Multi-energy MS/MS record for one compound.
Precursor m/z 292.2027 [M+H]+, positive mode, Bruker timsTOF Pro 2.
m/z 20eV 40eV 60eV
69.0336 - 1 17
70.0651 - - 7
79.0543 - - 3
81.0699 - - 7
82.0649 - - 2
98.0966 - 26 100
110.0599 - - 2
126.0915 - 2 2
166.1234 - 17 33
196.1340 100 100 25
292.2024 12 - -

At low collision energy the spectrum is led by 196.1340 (C11H18NO2+); at high energy, 98.0966 (C6H12N+) takes over.
Question: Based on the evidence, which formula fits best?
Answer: C16H25N3O2
Question: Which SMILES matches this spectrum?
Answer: Cc1cc(C)n(CC2CCCCN2C(=O)C2CCOC2)n1
